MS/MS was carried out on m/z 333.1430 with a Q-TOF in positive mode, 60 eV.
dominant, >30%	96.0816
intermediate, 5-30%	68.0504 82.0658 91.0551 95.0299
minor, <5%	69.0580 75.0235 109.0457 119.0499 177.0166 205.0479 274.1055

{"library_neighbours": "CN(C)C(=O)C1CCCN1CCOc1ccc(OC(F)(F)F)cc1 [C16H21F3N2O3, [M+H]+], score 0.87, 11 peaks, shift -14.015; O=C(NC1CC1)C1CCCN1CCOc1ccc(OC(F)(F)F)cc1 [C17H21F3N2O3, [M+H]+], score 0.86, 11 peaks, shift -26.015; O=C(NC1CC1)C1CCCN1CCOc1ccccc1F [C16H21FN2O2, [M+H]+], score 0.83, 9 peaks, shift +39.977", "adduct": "[M+H]+", "candidate_formulas": "C15H19F3N2O3 (+2.8 ppm), C20H22ClFO (+4.2 ppm), C11H18F2N8S (+4.2 ppm); 61 CHNOPSFCl formulas within 10 ppm", "formula": "C15H19F3N2O3", "fragments": "274.1055 C13H15F3NO2+, 96.0816 C6H10N+, 82.0658 C5H8N+, 69.0580 C4H7N+, 68.0504 C4H6N+", "rdbe": "6", "groups": "amide; tertiary amine; benzene ring; pyrrolidine; trifluoromethyl", "smiles": "CNC(=O)C1CCCN1CCOc1ccc(OC(F)(F)F)cc1"}
